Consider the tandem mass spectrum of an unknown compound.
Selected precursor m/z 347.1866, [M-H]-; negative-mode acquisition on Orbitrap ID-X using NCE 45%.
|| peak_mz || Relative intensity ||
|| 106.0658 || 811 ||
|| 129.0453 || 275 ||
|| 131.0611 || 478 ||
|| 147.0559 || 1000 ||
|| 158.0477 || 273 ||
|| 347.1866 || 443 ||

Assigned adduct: [M-H]-. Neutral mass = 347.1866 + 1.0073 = 348.1939 Da.
17 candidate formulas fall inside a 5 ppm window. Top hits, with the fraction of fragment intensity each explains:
C14H21FN10 +1.2 ppm, 55%
C11H22F2N10O -2.1 ppm, 90%
C21H24N4O -3.3 ppm, 100%
Since C21H24N4O explains more fragment intensity than any rival, it was chosen (-3.3 ppm, RDBE 12).
Top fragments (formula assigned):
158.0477 C9H6N2O-, loss of C12H17N2
131.0611 C8H7N2-, loss of C13H16N2O
129.0453 C8H5N2-, loss of C13H18N2O
106.0658 C7H8N-, loss of C14H15N3O
Parts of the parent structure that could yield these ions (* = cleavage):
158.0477 *C(=O)Cc1c[nH]c2ncccc12
131.0611 *Cc1c[nH]c2ncccc12
129.0453 *Cc1c[nH]c2ncccc12
The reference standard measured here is 1-(2-ethyl-4-phenylpiperazin-1-yl)-2-{1H-pyrrolo[2,3-b]pyridin-3-yl}ethan-1-one, C21H24N4O, CCC1CN(c2ccccc2)CCN1C(=O)Cc1c[nH]c2ncccc12.
